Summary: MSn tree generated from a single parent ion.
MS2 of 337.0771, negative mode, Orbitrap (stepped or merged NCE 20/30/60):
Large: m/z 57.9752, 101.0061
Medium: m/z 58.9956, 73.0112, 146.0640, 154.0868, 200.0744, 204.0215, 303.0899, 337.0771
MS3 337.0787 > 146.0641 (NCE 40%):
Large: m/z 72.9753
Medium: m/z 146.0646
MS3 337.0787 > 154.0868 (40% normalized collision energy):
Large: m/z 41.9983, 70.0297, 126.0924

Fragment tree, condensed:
C16H18ClN2O2S- -(C10H6ClNO)-> C6H12NOS-
Ionized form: [M-H]-. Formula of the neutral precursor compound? C16H19ClN2O2S. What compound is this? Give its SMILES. CC(C)(C)NC(=O)CSCc1cc(-c2ccc(Cl)cc2)no1.
